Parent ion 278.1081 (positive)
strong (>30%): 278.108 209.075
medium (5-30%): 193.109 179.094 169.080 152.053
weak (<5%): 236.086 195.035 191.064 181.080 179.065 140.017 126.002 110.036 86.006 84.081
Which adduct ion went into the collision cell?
[M+H]+
Formula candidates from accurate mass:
C8H18ClF2N3O3 (+1.3 ppm), C12H15N5OS (+3.9 ppm), C10H17FN3O3P (+6.0 ppm), C9H19N5OS2 (-8.2 ppm), C9H11N9O2 (-9.9 ppm); 26 CHNOPSFCl formulas within 10 ppm
Anyone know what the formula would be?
C12H15N5OS
Annotate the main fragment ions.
209.075 C10H13N2OS+; 169.080 C8H13N2S+; 152.053 C8H10NS+
Canonical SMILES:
O=C(Cn1cncn1)N1CCCCC1c1nccs1
Which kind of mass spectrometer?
Bruker timsTOF Pro 2
Energy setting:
20 eV
CCS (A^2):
157.6
